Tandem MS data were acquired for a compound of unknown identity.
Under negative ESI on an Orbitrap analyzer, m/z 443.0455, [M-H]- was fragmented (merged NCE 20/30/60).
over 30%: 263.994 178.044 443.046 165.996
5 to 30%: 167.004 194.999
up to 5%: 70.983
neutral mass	444.0538
precursor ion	C17H14F3N4O3S2-
formula	C17H15F3N4O3S2
smiles	c1(N)c(C(=O)NCc2ccc(S(=O)(=O)C(F)(F)F)cc2)sc2nnc(C)c(C)c12
